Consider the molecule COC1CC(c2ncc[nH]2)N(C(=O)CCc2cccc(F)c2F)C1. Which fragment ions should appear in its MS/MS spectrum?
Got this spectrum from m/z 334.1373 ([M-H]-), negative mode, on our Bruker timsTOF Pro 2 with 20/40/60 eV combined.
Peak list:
strong (>30%): 302.111 [C16H14F2N3O-] 334.138 [C17H18F2N3O2-] 166.098 [C8H12N3O-] 107.062 [C6H7N2-] 164.052 [C9H7FNO-] 134.072 [C7H8N3-] 262.099 [C16H12N3O-] 282.105 [C16H13FN3O-]
medium (5-30%): 105.046 [C6H5N2-] 117.045 [C7H5N2-] 162.036 [C9H5FNO-] 314.130 [C17H17FN3O2-]
